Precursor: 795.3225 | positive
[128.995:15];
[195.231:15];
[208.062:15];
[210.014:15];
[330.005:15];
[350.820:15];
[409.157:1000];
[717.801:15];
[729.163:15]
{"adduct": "[2M+Na]+", "formula": "C21H26N2O3S", "smiles": "CC(C)(CC(=O)N(Cc1cccnc1)C1CCS(=O)(=O)C1)c1ccccc1", "instrument": "Bruker timsTOF Pro 2", "collision_energy": "20 eV", "ccs": "278.9"}
